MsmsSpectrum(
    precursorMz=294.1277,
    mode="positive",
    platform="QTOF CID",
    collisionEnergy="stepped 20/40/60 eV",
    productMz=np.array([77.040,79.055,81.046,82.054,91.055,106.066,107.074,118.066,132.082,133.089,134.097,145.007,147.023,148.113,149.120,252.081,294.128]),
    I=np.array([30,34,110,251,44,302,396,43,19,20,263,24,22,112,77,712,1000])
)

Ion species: [M+H]+. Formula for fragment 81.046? C4H5N2+. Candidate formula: C14H19N3O2S. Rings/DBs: 7. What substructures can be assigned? aniline nitrogen; sulfonamide; benzene ring; pyrazole. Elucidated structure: Cc1ccccc1N(C(C)C)S(=O)(=O)c1cnn(C)c1.
